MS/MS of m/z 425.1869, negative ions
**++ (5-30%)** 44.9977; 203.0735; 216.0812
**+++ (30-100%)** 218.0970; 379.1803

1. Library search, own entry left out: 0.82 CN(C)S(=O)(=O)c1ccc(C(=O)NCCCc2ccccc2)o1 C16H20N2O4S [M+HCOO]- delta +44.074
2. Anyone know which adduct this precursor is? [M+HCOO]-
3. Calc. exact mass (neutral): 380.1889
4. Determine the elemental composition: C26H24N2O
5. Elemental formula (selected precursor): C27H25N2O3-
6. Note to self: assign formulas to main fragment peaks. 379.1803 C26H23N2O-, 218.0970 C16H12N-, 216.0812 C16H10N-, 203.0735 C15H9N-
7. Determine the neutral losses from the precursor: CH2O2 (formic acid from the adduct) to 379.1803
8. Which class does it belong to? Organoheterocyclic compounds > Quinolines and derivatives > Phenylquinolines
9. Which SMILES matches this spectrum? CCC(NC(=O)c1c(C)c(-c2ccccc2)nc2ccccc12)c1ccccc1
10. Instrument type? Orbitrap ID-X, MSn scans merged into one pseudo-MS2
11. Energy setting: merged NCE 15/20/40/60
